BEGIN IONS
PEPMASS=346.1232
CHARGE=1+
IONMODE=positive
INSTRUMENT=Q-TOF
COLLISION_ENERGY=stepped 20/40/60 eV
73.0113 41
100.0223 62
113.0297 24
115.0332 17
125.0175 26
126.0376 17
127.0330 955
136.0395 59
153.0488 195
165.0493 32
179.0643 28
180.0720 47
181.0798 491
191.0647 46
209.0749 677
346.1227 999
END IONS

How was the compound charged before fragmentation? [M+H]+
Which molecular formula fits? C17H19N3O3S
Precursor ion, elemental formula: C17H20N3O3S+
Which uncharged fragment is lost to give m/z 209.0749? C7H7NO2
Molecular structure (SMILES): Cc1cnc(N2CCC(C(=O)Nc3ccc4c(c3)OCO4)CC2)s1
